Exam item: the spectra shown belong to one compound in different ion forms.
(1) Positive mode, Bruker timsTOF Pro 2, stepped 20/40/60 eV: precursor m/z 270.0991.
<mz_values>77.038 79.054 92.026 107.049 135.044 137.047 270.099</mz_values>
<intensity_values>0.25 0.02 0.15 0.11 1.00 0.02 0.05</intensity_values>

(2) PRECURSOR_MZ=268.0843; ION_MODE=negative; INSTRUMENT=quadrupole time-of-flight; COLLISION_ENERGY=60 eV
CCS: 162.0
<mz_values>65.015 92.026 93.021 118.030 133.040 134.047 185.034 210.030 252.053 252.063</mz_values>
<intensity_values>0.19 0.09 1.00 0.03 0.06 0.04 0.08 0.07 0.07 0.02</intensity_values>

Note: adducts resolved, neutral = 269.0918 from 270.0991 as [M+H]+, 269.0916 from 268.0843 as [M-H]-.
formula: C13H11N5O2
fragments: from the [M+H]+ precursor, 135.044 C8H7O2+; 107.049 C7H7O+; 77.038 C6H5+
smiles: COc1ccc(C(=O)Nc2ccnc3ncnn23)cc1
name: 4-methoxy-N-{[1,2,4]triazolo[1,5-a]pyrimidin-7-yl}benzamide
